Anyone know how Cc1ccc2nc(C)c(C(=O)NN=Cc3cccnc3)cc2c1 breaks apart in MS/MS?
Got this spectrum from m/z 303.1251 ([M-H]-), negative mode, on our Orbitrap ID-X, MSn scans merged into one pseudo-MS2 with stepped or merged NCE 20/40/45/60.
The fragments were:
303.1238   100
181.0769   67
118.0298   52
156.0815   25
41.9980   20
275.1186   11
41.0031   6
90.0349   5
199.0868   2
